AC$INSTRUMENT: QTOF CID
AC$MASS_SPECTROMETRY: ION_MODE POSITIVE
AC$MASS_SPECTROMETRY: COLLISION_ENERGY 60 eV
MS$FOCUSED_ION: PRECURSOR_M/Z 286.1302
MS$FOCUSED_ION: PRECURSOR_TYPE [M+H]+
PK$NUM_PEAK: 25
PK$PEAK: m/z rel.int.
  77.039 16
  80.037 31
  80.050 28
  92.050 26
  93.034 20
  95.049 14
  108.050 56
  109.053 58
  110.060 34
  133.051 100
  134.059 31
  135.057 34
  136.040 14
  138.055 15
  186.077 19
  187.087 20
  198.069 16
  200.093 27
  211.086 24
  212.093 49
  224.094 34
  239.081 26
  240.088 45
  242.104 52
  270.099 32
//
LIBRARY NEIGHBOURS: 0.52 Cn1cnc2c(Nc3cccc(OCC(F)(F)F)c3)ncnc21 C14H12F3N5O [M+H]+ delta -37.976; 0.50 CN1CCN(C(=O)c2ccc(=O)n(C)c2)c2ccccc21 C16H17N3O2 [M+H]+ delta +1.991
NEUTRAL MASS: 285.1226
CANDIDATE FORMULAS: C14H15N5O2 (+1.2 ppm), C8H17F2N5O4 (-6.8 ppm), C7H20FN7S2 (+8.3 ppm), C12H14F3N5 (+9.8 ppm); 21 CHNOPSFCl formulas within 10 ppm
FORMULA: C14H15N5O2
SMILES: COc1ccc(Nc2ncnc3c2cnn3C)cc1OC
